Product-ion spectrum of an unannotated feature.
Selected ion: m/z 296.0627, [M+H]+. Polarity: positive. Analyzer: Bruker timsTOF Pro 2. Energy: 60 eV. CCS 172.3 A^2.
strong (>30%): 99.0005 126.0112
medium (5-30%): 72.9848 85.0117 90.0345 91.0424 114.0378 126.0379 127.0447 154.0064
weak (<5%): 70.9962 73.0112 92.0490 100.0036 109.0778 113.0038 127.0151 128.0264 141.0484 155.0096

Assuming [M+H]+, what neutral mass results? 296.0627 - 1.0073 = 295.0554 Da.
formula_candidates=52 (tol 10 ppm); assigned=C13H14ClN3OS; error=+2.8 ppm; rdbe=8
Identify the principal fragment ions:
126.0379 C6H8NS+, loss of C7H7ClN2O
126.0112 C6H5ClN+, loss of C7H10N2OS
114.0378 C5H8NS+, loss of C8H7ClN2O
91.0424 C6H5N+, loss of C7H10ClN2OS
90.0345 C6H4N+, loss of C7H11ClN2OS
Identified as Cc1nc(C)c(CNC(=O)c2cncc(Cl)c2C)s1 (molecular formula C13H14ClN3OS).
